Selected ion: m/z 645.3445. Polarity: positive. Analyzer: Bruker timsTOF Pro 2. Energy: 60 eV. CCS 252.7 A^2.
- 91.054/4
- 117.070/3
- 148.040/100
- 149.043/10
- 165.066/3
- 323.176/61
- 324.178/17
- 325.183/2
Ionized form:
[2M+H]+
Molecule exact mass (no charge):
322.1681
What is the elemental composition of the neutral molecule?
C20H22N2O2
Assign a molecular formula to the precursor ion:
C40H45N4O4+
Fragment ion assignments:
323.176 C20H23N2O2+; 165.066 C8H9N2O2+; 148.040 C8H6NO2+; 91.054 C7H7+
Proposed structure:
CC1(c2ccccc2)CCCN(C(=O)c2ccc(C(N)=O)cc2)C1
